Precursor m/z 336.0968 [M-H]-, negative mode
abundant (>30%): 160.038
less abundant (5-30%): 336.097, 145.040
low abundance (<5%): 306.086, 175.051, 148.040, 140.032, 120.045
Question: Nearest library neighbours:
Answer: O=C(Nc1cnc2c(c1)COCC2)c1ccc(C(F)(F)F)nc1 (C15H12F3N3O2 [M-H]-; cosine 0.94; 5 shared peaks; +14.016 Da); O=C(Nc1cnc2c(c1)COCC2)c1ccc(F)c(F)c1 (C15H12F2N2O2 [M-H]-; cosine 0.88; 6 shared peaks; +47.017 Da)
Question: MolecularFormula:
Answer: C16H14F3N3O2
Question: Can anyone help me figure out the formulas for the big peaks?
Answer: 306.086 C15H11F3N3O-, 160.038 C7H5F3N-, 145.040 C8H5N2O-
Question: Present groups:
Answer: amide, pyridine, trifluoromethyl
Question: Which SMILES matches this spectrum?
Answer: Cc1ncc(C(F)(F)F)cc1C(=O)Nc1cnc2c(c1)COCC2
Question: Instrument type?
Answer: Bruker timsTOF Pro 2
Question: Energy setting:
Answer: 40 eV
Question: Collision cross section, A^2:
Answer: 188.1
